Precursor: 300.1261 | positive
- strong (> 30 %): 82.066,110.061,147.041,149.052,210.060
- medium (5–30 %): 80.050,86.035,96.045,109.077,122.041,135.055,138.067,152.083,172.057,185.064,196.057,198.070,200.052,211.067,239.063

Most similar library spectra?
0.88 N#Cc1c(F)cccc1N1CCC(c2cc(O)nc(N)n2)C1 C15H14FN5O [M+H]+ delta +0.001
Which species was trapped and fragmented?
[M+H]+
Best-fit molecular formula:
C15H14FN5O
Formula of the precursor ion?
C15H15FN5O+
SMILES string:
N#Cc1cc(F)ccc1N1CCC(c2cc(O)nc(N)n2)C1
Instrument:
Bruker timsTOF Pro 2
Collision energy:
60 eV
Collision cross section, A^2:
162.1
